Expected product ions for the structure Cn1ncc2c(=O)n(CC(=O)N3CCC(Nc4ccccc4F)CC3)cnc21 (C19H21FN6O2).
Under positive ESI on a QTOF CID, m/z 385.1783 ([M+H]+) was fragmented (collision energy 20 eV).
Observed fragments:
peak_list:
  163.0619: 8.9  # C7H7N4O+
  191.0570: 100.0  # C8H7N4O2+
  195.1298: 15.6  # C11H16FN2+
  385.1781: 6.6  # C19H22FN6O2+
Ion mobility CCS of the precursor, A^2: 184.2
